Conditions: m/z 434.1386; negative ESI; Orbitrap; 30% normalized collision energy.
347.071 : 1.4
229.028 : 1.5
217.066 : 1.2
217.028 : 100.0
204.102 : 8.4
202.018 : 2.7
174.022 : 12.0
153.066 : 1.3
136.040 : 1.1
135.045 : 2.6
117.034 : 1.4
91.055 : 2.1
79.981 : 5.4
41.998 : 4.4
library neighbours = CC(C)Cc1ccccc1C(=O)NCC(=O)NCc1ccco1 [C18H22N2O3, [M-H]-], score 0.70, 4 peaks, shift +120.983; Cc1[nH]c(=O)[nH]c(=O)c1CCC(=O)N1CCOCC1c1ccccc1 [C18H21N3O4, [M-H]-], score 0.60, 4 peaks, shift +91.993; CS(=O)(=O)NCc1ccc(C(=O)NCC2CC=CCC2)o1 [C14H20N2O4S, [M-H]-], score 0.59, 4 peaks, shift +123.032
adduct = [M-H]-
formula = C20H25N3O6S
precursor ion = C20H24N3O6S-
fragments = 217.028 C7H9N2O4S-; 204.102 C12H14NO2-; 174.022 C6H8NO3S-
smiles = Cc1oc(C)c(S(N)(=O)=O)c1C(=O)NCC(C(=O)N1CCOCC1)c1ccccc1
